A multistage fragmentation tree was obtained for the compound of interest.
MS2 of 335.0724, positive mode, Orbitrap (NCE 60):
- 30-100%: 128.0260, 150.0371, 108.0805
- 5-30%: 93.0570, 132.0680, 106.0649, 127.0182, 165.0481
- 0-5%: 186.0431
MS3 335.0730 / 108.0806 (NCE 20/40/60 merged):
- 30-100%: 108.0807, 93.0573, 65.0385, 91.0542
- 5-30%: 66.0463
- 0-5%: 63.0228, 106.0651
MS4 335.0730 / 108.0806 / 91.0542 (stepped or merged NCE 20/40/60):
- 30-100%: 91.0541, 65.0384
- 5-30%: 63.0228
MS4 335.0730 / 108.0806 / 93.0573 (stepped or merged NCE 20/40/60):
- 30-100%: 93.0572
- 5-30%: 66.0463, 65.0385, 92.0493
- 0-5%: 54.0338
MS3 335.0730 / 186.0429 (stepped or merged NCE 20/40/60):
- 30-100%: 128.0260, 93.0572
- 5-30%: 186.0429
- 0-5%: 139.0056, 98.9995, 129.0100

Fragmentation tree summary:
C15H16ClN4OS+, minus C8H6ClN3OS gives C7H10N+, minus H3N gives C7H7+
C15H16ClN4OS+, minus C8H6ClN3OS gives C7H10N+, minus CH3 gives C6H7N+
C15H16ClN4OS+, minus C8H7NS gives C7H9ClN3O+
{"adduct": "[M+H]+", "formula": "C15H15ClN4OS", "smiles": "c1(NC(=O)NNC(=S)Nc2ccc(C)cc2)ccc(Cl)cc1"}
